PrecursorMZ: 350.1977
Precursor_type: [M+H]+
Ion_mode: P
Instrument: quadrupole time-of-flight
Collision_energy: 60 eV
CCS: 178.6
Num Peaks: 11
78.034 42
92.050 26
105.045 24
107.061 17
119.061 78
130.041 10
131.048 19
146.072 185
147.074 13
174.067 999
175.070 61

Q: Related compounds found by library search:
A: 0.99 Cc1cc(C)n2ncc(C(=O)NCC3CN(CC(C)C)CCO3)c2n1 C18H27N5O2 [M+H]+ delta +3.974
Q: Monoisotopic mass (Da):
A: 349.1903
Q: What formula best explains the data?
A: C20H23N5O
Q: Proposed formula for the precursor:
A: C20H24N5O+
Q: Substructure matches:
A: amide, aniline nitrogen, benzene ring, piperidine, pyrazole, pyrimidine
Q: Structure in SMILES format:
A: N1(C(=O)c2cnn3c(C)cc(C)nc23)CCCC(Nc2ccccc2)C1
